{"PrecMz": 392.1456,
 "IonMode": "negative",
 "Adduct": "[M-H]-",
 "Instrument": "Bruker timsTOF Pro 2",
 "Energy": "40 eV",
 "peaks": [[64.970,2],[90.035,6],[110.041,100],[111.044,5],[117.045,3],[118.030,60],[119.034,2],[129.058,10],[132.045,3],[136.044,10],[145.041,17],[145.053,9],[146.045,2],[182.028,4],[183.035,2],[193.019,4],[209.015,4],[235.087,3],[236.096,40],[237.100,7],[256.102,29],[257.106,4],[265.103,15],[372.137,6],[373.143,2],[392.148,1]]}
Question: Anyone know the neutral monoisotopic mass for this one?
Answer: 393.1522
Question: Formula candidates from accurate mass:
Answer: C19H24FN3O3S (+1.6 ppm), C30H19N (+2.9 ppm), C12H27ClF2N5O3P (+5.3 ppm); 116 CHNOPSFCl formulas within 10 ppm
Question: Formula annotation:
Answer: C19H24FN3O3S
Question: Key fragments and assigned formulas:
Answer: 372.137 C19H22N3O3S-; 145.053 C9H7NO-; 145.041 C8H5N2O-; 136.044 C4H10NO2S-; 129.058 C9H7N-; 118.030 C7H4NO-; 110.041 C6H5FN-; 90.035 C6H4N-
Question: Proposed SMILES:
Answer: CCN(CC)S(=O)(=O)c1cc(NCC(=O)Nc2ccccc2F)ccc1C
Question: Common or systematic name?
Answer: 2-{[3-(diethylsulfamoyl)-4-methylphenyl]amino}-N-(2-fluorophenyl)acetamide
